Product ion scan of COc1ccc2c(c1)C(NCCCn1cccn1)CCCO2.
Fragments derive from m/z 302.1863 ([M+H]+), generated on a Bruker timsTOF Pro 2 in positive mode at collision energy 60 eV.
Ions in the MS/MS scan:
m/z       Relative  assignment
121.0653  999       C8H9O+
91.0546   623       C7H7+
77.0389   215       C6H5+
115.0547  168       C9H7+
147.0444  162       C9H7O2+
107.0493  129       C7H7O+
117.0701  117       C9H9+
78.0467   88        C6H6+
137.0603  80        C8H9O2+
119.0498  74        C8H7O+
149.0601  66        C9H9O2+
Ion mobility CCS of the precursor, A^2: 170.3
